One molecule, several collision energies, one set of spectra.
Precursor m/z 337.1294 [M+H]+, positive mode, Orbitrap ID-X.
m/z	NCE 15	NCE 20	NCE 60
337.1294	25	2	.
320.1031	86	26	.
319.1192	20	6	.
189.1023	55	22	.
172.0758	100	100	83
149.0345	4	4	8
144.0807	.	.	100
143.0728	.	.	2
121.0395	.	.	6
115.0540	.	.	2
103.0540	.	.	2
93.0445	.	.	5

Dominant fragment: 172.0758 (C11H10NO+) at low energy, 144.0807 (C10H10N+) at high energy.
Q: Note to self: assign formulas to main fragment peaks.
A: 320.1031 C18H14N3O3+; 319.1192 C18H15N4O2+; 189.1023 C11H13N2O+; 172.0758 C11H10NO+; 144.0807 C10H10N+
Q: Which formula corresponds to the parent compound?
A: C18H16N4O3
Q: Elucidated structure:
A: Cn1c(=O)c(CNC(=O)c2cccnc2C(N)=O)cc2ccccc21
